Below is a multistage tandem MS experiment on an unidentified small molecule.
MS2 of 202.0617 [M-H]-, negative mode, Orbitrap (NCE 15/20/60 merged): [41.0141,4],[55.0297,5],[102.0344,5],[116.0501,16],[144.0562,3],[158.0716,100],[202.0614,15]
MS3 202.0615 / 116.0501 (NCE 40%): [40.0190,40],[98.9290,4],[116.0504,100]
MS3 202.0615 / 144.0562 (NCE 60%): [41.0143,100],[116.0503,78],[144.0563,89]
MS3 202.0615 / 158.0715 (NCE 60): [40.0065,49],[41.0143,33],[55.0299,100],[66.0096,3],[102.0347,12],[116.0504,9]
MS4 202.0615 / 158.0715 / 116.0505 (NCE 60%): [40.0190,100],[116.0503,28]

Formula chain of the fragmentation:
C10H8N3O2-, minus C2H2O2 gives C8H6N3-
C10H8N3O2-, minus CO2 gives C9H8N3-, minus CH2N2 gives C8H6N-
Q: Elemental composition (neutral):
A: C10H9N3O2
Q: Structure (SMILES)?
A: c1cccc(-c2ncn(CC(=O)O)n2)c1
Q: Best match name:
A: 2-(3-phenyl-1H-1,2,4-triazol-1-yl)acetic acid
